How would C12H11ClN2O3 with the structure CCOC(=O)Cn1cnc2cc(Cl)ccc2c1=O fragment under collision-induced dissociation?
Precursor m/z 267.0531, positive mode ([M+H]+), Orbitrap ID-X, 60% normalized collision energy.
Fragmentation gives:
BEGIN PEAKS
126.0104 [7]
138.0105 [5]
154.0053 [13]
163.0058 [8] = C8H4ClN2+
163.9897 [9] = C8H3ClNO+
165.0215 [3] = C8H6ClN2+
166.0055 [7]
181.0164 [100] = C8H6ClN2O+
182.0004 [13]
239.0223 [3] = C10H8ClN2O3+
END PEAKS
